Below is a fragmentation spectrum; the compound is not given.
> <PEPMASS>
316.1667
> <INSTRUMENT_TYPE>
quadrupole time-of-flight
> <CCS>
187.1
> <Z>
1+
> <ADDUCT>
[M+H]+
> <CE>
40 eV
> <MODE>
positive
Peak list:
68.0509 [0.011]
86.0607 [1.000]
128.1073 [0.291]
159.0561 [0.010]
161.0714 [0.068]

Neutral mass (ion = [M+H]+): 316.1667 - 1.0073 = 315.1594 Da.
33 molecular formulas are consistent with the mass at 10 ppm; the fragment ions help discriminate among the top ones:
C15H26NO4P -1.7 ppm, 100%
C16H26ClNO3 -2.2 ppm, 100%
C17H21N3O3 +3.6 ppm, 100%
C11H22N7O2P +6.9 ppm, 100%
Parsimony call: C17H21N3O3 (+3.6 ppm, RDBE 9) beats C15H26NO4P, which covers the fragments equally but needs more heteroatom kinds.
Assign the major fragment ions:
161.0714 C9H9N2O+, loss of C8H13NO2
128.1073 C7H14NO+, loss of C10H8N2O2
86.0607 C4H8NO+, loss of C13H14N2O2
Fragment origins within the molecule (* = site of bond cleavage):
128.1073 *C1CN(C(C)C)CCO1
86.0607 *C1CN(*)CCO1
Our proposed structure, CC(C)N1CCOC(c2nc(-c3ccc4c(c3)CCO4)no2)C1, matches the formula C17H21N3O3.
